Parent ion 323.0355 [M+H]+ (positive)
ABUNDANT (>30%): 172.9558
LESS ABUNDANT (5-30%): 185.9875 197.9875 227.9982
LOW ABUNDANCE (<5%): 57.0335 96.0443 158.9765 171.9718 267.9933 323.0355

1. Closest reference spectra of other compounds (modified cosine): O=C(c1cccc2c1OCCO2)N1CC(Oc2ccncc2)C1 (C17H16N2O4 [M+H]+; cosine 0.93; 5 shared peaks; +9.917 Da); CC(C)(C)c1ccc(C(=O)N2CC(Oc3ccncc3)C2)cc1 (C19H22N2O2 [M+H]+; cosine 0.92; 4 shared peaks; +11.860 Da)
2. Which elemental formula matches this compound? C15H12Cl2N2O2
3. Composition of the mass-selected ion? C15H13Cl2N2O2+
4. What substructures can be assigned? amide, benzene ring, pyridine, aryl chloride
5. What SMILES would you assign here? O=C(c1ccc(Cl)cc1Cl)N1CC(Oc2ccncc2)C1
6. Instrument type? Orbitrap ID-X
7. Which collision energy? 30% (normalized)
